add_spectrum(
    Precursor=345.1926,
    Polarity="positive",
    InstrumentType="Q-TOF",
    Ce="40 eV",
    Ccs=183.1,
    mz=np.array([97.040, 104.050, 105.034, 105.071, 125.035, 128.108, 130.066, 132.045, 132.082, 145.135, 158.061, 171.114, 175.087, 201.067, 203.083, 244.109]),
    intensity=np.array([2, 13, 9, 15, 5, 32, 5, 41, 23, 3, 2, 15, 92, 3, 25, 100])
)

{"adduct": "[M+H]+", "precursor_ion": "C18H25N4O3+", "formula": "C18H24N4O3", "smiles": "Cc1noc(-c2ccccc2)c1NC(=O)NCCN1CCOC(C)C1", "name": "3-(3-methyl-5-phenyl-1,2-oxazol-4-yl)-1-[2-(2-methylmorpholin-4-yl)ethyl]urea"}
